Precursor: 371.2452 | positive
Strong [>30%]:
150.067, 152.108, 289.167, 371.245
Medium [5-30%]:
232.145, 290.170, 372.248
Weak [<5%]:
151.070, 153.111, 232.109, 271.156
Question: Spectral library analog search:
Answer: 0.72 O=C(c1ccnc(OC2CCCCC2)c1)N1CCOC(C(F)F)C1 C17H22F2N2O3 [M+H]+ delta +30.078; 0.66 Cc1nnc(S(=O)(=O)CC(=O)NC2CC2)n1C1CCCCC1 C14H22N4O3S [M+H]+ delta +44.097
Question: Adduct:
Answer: [M+H]+
Question: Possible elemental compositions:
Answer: C11H31FN10OS (-2.1 ppm), C21H30N4O2 (+2.8 ppm), C17H36ClFN2O3 (-5.2 ppm); 34 CHNOPSFCl formulas within 10 ppm
Question: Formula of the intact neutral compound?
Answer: C21H30N4O2
Question: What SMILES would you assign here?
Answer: O=C1CCC2CN(c3cncc(OC4CCCCC4)n3)CCC2N1C1CC1
Question: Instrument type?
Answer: Bruker timsTOF Pro 2
Question: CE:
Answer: 20 eV
Question: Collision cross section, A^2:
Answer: 195.8
